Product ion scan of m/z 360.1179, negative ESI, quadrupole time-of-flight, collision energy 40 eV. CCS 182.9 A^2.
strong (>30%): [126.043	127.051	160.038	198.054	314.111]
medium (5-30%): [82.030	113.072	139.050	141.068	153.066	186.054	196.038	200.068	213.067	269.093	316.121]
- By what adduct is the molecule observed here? [M+HCOO]-
- Theoretical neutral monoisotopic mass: 315.1195
- Candidate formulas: C14H16F3N3O2 (+0.7 ppm), C15H20F2NO2P (-0.9 ppm), C13H22N3O2PS (+8.4 ppm); 43 CHNOPSFCl formulas within 10 ppm
- Predicted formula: C14H16F3N3O2
- Neutral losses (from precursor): CH2O2 (formic acid from the adduct) to 314.111
- Please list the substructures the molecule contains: lactam; urea; benzene ring; trifluoromethyl
- In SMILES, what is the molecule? CCNC(=O)NC1CCN(c2ccc(C(F)(F)F)cc2)C1=O
